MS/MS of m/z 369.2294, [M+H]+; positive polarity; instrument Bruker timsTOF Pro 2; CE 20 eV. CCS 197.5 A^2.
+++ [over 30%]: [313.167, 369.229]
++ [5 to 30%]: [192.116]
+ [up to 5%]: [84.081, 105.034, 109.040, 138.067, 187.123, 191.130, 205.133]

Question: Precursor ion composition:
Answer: C21H29N4O2+
Question: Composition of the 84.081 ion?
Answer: C5H10N+
Question: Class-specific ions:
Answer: 105.034 = benzoyl, 84.081 = tetrahydropyridinium (piperidine type)
Question: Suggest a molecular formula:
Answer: C21H28N4O2
Question: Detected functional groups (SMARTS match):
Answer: amide; benzene ring; piperidine; pyrazole
Question: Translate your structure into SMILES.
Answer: Cc1cc(C(=O)N2CCC(NC(=O)c3ccccc3)CC2)nn1C(C)(C)C
Question: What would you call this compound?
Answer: N-[1-(1-tert-butyl-5-methyl-1H-pyrazole-3-carbonyl)piperidin-4-yl]benzamide
